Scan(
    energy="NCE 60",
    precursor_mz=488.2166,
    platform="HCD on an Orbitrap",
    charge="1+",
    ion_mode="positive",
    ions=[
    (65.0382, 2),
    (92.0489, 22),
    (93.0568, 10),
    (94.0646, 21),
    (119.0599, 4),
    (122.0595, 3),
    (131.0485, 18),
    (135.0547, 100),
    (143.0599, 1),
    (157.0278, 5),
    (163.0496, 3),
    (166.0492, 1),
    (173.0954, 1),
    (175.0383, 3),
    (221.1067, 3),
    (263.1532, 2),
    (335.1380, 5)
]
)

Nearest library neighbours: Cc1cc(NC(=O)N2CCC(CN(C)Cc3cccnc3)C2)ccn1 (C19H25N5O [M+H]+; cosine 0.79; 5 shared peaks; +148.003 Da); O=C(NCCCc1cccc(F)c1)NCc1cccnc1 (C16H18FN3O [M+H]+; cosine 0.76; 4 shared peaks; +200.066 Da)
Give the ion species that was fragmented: [M+H]+
What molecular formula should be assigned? C28H29N3O5
Product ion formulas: 335.1380 C20H19N2O3+, 135.0547 C7H7N2O+, 94.0646 C6H8N+, 93.0568 C6H7N+, 92.0489 C6H6N+
Which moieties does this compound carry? ester, lactam, ketone, methoxy, benzene ring, pyridine
Canonical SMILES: COC(=O)c1[nH]c(C)c(C(O)=C2C(=O)C(=O)N(Cc3cccnc3)C2c2ccc(C(C)C)cc2)c1C
